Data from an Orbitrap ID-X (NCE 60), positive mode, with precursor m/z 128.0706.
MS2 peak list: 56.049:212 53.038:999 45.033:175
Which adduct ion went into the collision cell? [M+H]+
Computed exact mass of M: 127.0633
Elemental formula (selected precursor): C6H10NO2+
Annotated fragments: 56.049 C3H6N+; 53.038 C4H5+; 45.033 C2H5O+
Propose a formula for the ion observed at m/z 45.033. C2H5O+
Which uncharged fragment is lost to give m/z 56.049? C3H4O2
Write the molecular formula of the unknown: C6H9NO2
Calculate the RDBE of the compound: 3
So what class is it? Alkaloids and derivatives
Predicted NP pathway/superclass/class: Amino acids and Peptides > Small peptides > Aminoacids
Q: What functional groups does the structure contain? carboxylic acid; secondary amine
Can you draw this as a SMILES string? O=C(O)C1=CCCNC1
Identify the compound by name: Guvacine
Where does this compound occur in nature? Areca catechu
